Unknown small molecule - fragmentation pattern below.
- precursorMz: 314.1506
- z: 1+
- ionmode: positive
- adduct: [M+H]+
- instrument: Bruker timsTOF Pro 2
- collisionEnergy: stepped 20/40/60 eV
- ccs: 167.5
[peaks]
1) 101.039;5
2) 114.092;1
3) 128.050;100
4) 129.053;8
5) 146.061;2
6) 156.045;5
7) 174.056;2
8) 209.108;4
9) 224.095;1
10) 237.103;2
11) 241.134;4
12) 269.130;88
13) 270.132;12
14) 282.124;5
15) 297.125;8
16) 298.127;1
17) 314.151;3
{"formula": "C17H19N3O3", "smiles": "COCC1(C(N)=O)CCCN1C(=O)c1nccc2ccccc12"}
